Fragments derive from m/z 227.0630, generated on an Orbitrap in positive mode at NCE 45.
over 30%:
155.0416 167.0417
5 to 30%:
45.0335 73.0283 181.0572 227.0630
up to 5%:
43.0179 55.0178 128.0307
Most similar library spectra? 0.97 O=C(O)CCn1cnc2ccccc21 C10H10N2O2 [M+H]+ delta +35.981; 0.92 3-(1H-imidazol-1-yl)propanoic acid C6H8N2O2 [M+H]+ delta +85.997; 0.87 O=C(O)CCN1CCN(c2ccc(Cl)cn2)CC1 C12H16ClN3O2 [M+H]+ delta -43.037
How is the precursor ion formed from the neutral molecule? [M+H]+
Formula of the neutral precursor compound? C10H8F2N2O2
Composition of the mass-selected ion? C10H9F2N2O2+
For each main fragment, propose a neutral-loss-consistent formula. 181.0572 C9H7F2N2+; 167.0417 C8H5F2N2+; 155.0416 C7H5F2N2+; 73.0283 C3H5O2+; 55.0178 C3H3O+; 45.0335 C2H5O+; 43.0179 C2H3O+
Which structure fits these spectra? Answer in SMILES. O=C(O)CCn1cnc2cc(F)c(F)cc21
